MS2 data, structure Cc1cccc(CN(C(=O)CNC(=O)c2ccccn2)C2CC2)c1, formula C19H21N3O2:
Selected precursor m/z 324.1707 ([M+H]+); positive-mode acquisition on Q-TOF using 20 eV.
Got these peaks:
- major [>30%]: 105.070 [C8H9+], 162.128 [C11H16N+], 135.056 [C7H7N2O+], 163.051 [C8H7N2O2+]
- moderate [5-30%]: 239.118, 267.113 [C16H15N2O2+], 210.043, 324.171 [C19H22N3O2+]
- minor [<5%]: 166.017, 151.056, 212.040
